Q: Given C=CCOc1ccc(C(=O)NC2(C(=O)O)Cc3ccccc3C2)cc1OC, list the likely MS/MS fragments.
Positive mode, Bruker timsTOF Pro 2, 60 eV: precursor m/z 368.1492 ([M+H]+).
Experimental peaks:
m/z:122.0369; abundance:100; annotation:C7H6O2+
m/z:121.0292; abundance:69; annotation:C7H5O2+
m/z:103.0548; abundance:66; annotation:C8H7+
m/z:151.0396; abundance:46; annotation:C8H7O3+
m/z:91.0549; abundance:30; annotation:C7H7+
m/z:77.0395; abundance:26; annotation:C6H5+
m/z:135.0814; abundance:18; annotation:C9H11O+
m/z:131.0498; abundance:16; annotation:C9H7O+
m/z:149.0238; abundance:14; annotation:C8H5O3+
m/z:120.0575; abundance:13; annotation:C8H8O+
m/z:105.0706; abundance:12; annotation:C8H9+
m/z:108.0214; abundance:10
